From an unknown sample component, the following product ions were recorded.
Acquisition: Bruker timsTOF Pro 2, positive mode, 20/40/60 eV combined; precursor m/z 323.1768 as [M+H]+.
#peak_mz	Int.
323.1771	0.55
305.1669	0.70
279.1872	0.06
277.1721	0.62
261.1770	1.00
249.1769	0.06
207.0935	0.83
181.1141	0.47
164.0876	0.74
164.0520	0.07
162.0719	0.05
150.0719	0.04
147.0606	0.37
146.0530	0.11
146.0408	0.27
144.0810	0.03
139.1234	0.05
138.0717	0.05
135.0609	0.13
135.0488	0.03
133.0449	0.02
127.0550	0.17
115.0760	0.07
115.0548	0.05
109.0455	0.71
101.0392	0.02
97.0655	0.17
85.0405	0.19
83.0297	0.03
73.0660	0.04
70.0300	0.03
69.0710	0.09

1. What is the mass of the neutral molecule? 322.1693
2. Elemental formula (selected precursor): C17H24FN2O3+
3. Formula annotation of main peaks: 305.1669 C17H22FN2O2+, 261.1770 C16H22FN2+, 207.0935 C11H12FN2O+, 164.0876 C10H11FN+, 109.0455 C7H6F+
4. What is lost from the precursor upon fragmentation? H2O (water) to 305.1669
5. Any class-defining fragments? 109.0455 = fluorobenzyl
6. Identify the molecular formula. C17H23FN2O3
7. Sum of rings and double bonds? 7
8. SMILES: CCC(CC)(C(=O)O)C(=O)N1CC(N)C(c2ccccc2F)C1
9. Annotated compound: rac-2-[(3R,4S)-3-amino-4-(2-fluorophenyl)pyrrolidine-1-carbonyl]-2-ethylbutanoic acid
